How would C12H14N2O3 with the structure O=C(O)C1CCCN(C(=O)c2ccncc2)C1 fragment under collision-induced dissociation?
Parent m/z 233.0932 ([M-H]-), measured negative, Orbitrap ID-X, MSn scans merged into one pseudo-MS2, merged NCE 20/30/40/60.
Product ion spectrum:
mz,norm. int.
189.103,1.000
233.092,0.361
78.035,0.275
134.048,0.100
121.040,0.074
